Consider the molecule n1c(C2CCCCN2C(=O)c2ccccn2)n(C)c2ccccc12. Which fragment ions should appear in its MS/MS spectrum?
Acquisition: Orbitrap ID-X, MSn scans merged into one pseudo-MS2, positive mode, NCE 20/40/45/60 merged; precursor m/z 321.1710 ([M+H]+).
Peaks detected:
51.0229	3.5 [C4H3+]
78.0337	5.5 [C5H4N+]
96.0442	38.0 [C5H6NO+]
106.0286	2.5 [C6H4NO+]
124.0391	28.7
133.0758	7.1 [C8H9N2+]
145.0758	3.1 [C9H9N2+]
157.0758	4.6 [C10H9N2+]
170.0838	3.5 [C11H10N2+]
171.0916	4.5 [C11H11N2+]
175.0865	15.8 [C10H11N2O+]
189.1021	15.9 [C11H13N2O+]
199.1228	18.8 [C13H15N2+]
242.1286	5.3 [C14H16N3O+]
252.1131	4.8
321.1710	100.0 [C19H21N4O+]
